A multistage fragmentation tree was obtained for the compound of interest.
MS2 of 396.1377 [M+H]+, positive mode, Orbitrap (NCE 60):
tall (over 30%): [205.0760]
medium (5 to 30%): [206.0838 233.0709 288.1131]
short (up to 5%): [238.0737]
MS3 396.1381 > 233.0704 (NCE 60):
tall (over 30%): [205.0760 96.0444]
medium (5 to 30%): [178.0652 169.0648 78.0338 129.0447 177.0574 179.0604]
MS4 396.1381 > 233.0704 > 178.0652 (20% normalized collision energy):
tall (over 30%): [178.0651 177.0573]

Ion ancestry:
C21H22N3O3S+ -(C6H13NO2S)-> C15H9N2O+ -(C2HNO)-> C13H8N+
1. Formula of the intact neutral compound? C21H21N3O3S
2. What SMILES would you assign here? c1ccc(-c2cc(C(=O)NC(CCSC)C(=O)OC)c3ccccc3n2)nc1
